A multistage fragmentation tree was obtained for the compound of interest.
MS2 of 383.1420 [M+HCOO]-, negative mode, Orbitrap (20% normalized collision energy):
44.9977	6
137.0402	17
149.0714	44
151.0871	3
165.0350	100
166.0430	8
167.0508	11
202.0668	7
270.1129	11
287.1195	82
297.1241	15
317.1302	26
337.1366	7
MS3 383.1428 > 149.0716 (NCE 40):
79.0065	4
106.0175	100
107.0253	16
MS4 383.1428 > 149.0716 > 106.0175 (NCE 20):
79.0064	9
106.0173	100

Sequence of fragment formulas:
C18H21F2N2O5- -(C10H12F2O4)-> C8H9N2O- -(C3H7)-> C5H2N2O-
- Anyone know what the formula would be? C17H20F2N2O3
- Candidate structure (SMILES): c1(F)cccc(F)c1C1(NC(=O)C2CCC(=O)N2C(C)C)COC1
